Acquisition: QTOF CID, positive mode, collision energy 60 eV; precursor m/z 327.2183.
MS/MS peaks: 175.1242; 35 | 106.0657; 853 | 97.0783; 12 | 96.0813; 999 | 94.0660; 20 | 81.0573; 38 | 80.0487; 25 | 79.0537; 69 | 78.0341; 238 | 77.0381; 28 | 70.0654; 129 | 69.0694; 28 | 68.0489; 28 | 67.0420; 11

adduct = [M+H]+
neutral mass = 326.2107
precursor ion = C19H27N4O+
fragments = 106.0657 C7H8N+; 96.0813 C6H10N+; 79.0537 C6H7+; 78.0341 C5H4N+; 70.0654 C4H8N+
diagnostic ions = 70.0654 = pyrrolinium (proline/pyrrolidine immonium)
formula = C19H26N4O
rdbe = 9
groups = tertiary amine, pyridine, pyrrolidine
smiles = CC(c1ccccn1)N1CCC(Oc2ccnc(CN(C)C)c2)C1
